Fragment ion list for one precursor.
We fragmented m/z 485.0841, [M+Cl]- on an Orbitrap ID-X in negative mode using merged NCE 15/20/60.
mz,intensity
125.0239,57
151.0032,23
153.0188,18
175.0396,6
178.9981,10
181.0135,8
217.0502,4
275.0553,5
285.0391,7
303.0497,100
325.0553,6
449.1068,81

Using [M+Cl]-, the arithmetic 485.0841 - 34.9694 gives 450.1147 Da for M.
Tolerance 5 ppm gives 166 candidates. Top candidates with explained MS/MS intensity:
C20H25F3O4S2 +0.1 ppm, 100%
C22H23FO7S -0.3 ppm, 100%
C18H14N10O5 -0.4 ppm, 100%
C21H22O11 -3.4 ppm, 100%
Parsimony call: C21H22O11 (-3.4 ppm, RDBE 11) beats C18H14N10O5, which covers the fragments equally but needs more heteroatom kinds.
Assigned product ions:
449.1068 C21H21O11-, loss of hydrogen chloride (ClH)
178.9981 C8H3O5-, loss of C13H19ClO6
153.0188 C7H5O4-, loss of C14H17ClO7
151.0032 C7H3O4-, loss of C14H19ClO7
125.0239 C6H5O3-, loss of C15H17ClO8
Which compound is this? Taxifolin 7-O-rhamnoside, C21H22O11, SMILES CC1OC(Oc2cc(O)c3c(c2)OC(c2ccc(O)c(O)c2)C(O)C3=O)C(O)C(O)C1O.
Into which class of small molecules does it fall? Phenylpropanoids and polyketides > Flavonoids > Flavonoid glycosides
Detected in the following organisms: Hypericum japonicum
